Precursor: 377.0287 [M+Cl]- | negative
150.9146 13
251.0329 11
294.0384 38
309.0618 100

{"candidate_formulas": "C18H15ClN2OS (-0.2 ppm), C12H20Cl2F4S (-1.7 ppm), C14H14O10 (+1.8 ppm); 58 CHNOPSFCl formulas within 5 ppm", "formula": "C18H15ClN2OS", "name": "2-(4-chlorophenyl)-N-[3-(2-methyl-1,3-thiazol-4-yl)phenyl]acetamide", "smiles": "Cc1nc(-c2cccc(NC(=O)Cc3ccc(Cl)cc3)c2)cs1", "instrument": "Orbitrap ID-X", "collision_energy": "NCE 15/20/60 merged"}
